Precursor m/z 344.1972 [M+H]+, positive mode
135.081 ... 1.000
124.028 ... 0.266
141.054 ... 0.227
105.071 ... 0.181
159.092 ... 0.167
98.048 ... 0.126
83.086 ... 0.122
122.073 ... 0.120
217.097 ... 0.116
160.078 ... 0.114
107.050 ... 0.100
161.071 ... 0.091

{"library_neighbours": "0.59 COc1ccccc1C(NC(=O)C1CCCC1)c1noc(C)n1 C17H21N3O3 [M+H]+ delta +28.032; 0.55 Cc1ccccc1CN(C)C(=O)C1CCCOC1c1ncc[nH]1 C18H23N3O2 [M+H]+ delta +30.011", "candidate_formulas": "C19H25N3O3 (+1.0 ppm), C19H25F4N (-7.0 ppm), C14H31FNO5P (-7.2 ppm); 38 CHNOPSFCl formulas within 10 ppm", "formula": "C19H25N3O3", "precursor_ion": "C19H26N3O3+", "smiles": "CCc1ccccc1OCc1nc(CC(=O)NC2CCCCC2)no1", "name": "N-cyclohexyl-2-{5-[(2-ethylphenoxy)methyl]-1,2,4-oxadiazol-3-yl}acetamide", "instrument": "Bruker timsTOF Pro 2", "collision_energy": "40 eV", "ccs": "190.0"}
